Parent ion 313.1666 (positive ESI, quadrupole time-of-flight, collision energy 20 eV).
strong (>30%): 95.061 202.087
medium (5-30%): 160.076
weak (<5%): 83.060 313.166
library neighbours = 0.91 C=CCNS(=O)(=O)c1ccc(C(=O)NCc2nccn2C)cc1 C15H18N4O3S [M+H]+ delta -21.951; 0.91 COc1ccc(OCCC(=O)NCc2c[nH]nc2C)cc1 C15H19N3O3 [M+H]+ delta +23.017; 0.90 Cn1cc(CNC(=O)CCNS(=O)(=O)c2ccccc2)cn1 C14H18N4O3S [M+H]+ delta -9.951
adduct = [M+H]+
formula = C17H20N4O2
smiles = Cn1cc(CNC(=O)CCN2C(=O)CCc3ccccc32)cn1
